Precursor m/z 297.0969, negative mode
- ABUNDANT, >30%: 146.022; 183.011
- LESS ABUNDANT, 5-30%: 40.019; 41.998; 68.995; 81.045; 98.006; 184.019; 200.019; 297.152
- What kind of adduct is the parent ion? [M-H]-
- Monoisotopic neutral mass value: 298.1041
- Formulas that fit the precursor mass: C13H13F3N4O (+0.1 ppm), C9H19ClN4O5 (-0.7 ppm), C11H18N6S2 (+2.5 ppm), C10H14F4N4O2 (-3.7 ppm), C9H20FN4O2PS (+4.4 ppm); 20 CHNOPSFCl formulas within 5 ppm
- Chemical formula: C13H13F3N4O
- Identify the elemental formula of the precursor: C13H12F3N4O-
- MS2 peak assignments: 146.022 C6H3F3N-; 81.045 C4H5N2-; 68.995 CF3-; 41.998 CNO-; 40.019 C2H2N-
- Peaks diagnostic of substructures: 41.998 = cyanate
- Translate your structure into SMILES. Cc1cc(C(=O)NC(C)c2ccc(C(F)(F)F)nc2)n[nH]1
- Instrument: Orbitrap ID-X
- CE: NCE 45%
